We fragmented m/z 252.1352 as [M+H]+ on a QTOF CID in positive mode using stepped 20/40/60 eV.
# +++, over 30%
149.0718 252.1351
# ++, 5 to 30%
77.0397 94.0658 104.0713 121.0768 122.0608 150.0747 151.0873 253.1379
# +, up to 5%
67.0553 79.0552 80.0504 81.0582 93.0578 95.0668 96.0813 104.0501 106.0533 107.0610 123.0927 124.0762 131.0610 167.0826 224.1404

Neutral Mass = 251.1270
Candidate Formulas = C9H18FN3O4 (-0.8 ppm), C10H22NO4P (-2.9 ppm), C12H17N3O3 (+3.7 ppm), C10H14FN7 (-6.2 ppm); 9 CHNOPSFCl formulas within 10 ppm
Formula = C12H17N3O3
Smiles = CC(C)c1ncncc1C(=O)N(C)C(C)C(=O)O
